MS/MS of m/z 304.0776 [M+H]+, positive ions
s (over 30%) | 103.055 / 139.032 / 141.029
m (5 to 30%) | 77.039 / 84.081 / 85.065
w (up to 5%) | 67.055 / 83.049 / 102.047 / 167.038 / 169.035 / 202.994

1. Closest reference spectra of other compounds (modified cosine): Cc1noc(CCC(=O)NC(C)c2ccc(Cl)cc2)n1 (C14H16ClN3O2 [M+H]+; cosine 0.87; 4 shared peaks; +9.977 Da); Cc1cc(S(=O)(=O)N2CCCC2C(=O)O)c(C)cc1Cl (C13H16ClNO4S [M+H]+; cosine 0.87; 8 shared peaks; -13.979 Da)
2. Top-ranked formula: C13H18ClNO3S
3. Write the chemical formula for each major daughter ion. 139.032 C8H8Cl+; 103.055 C8H7+; 85.065 C5H9O+; 84.081 C5H10N+; 77.039 C6H5+
4. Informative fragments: 77.039 = phenyl
5. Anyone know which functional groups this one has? sulfonamide, benzene ring, aryl chloride
6. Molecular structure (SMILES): Cc1cc(S(=O)(=O)NCC2CCCO2)c(C)cc1Cl
7. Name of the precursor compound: 4-chloro-2,5-dimethyl-N-[(oxolan-2-yl)methyl]benzene-1-sulfonamide
8. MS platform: Bruker timsTOF Pro 2
9. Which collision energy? 40 eV
10. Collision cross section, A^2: 165.7
